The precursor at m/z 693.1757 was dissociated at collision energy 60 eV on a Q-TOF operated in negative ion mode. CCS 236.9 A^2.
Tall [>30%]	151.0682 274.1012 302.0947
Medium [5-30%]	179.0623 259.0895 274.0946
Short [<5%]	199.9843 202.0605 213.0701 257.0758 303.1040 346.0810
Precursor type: [2M-H]-. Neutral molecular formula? C16H14FN3O5. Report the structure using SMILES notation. O=C(O)c1ccc(CNC(=O)c2cc(N3CCNC3=O)ccc2F)o1.
